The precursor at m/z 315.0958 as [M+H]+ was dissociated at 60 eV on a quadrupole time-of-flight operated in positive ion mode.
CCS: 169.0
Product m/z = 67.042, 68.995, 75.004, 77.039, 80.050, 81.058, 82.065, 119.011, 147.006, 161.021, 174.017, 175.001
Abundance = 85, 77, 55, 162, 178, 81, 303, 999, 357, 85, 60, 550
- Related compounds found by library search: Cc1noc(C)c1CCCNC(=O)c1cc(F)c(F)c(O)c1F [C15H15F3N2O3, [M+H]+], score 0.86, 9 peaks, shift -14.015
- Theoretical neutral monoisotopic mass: 314.0878
- Anyone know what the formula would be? C14H13F3N2O3
- Key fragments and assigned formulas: 175.001 C7H2F3O2+, 161.021 C7H4F3O+, 147.006 C6H2F3O+, 119.011 C5H2F3+, 82.065 C5H8N+, 80.050 C5H6N+, 77.039 C6H5+, 67.042 C4H5N+
- Top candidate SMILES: Cc1noc(C)c1C(C)NC(=O)c1cc(F)c(F)c(O)c1F
